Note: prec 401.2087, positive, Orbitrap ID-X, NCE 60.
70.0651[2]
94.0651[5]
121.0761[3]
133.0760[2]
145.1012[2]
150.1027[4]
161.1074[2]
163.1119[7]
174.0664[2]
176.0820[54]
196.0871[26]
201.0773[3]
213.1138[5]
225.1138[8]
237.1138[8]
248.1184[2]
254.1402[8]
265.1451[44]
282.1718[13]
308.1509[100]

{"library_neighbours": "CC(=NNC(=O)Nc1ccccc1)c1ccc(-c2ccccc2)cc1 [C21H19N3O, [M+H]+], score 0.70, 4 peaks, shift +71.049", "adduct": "[M+H]+", "neutral_mass": "400.2012", "formula": "C23H24N6O", "precursor_ion": "C23H25N6O+", "smiles": "O=C(Nc1ccccc1)N1CCC(Nc2nc(-c3cccnc3)nc3c2CCC3)C1"}
